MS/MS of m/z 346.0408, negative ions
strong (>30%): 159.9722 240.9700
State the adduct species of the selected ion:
[M-H]-
What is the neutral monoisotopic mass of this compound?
347.0480
Which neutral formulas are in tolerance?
C18H15Cl2NO2 (+0.3 ppm), C8H13Cl2F2N7O2 (+1.4 ppm), C13H18Cl2F3NS (-2.4 ppm), C15H16Cl2FNO3 (-3.0 ppm), C15H14N3O3PS (-3.7 ppm); 53 CHNOPSFCl formulas within 5 ppm
Determine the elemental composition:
C18H15Cl2NO2
Label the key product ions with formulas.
240.9700 C10H5Cl2NO2-; 159.9722 C6H4Cl2N-
Write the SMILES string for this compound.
CC(c1ccccc1)C1CC(=O)N(c2ccc(Cl)c(Cl)c2)C1=O
Compound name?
1-(3,4-dichlorophenyl)-3-(1-phenylethyl)pyrrolidine-2,5-dione
Which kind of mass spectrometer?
Orbitrap ID-X
CE:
NCE 30
